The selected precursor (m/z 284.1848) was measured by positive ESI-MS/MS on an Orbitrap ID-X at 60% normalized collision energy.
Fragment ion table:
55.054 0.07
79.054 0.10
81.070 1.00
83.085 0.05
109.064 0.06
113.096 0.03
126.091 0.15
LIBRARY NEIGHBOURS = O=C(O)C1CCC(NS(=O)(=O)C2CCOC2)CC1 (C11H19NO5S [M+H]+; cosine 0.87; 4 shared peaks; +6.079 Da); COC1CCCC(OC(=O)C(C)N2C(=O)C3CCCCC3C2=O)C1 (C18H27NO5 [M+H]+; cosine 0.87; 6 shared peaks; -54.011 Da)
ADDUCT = [M+H]+
NEUTRAL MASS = 283.1784
FORMULA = C15H25NO4
SMILES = COC1(C(=O)NC2CCC(C(=O)O)CC2)CCCCC1
